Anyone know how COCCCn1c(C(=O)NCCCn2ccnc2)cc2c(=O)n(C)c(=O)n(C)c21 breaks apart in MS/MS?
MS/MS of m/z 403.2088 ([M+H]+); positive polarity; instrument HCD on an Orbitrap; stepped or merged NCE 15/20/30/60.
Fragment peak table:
strong (>30%): 335.1710 [C16H23N4O4+] 403.2080 [C19H27N6O4+]
medium (5-30%): 71.0490 [C4H7O+] 206.0562 [C9H8N3O3+] 218.0927 [C11H12N3O2+] 250.1189 [C12H16N3O3+] 278.1140 [C13H16N3O4+] 296.1246
